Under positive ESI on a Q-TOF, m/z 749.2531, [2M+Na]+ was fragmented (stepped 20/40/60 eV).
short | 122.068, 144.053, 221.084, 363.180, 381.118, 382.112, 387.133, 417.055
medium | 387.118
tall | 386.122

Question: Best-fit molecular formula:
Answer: C17H16F3N5O
Question: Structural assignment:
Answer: Cn1c(C(=O)NC2(c3nnc[nH]3)CCC2)cc2cc(C(F)(F)F)ccc21
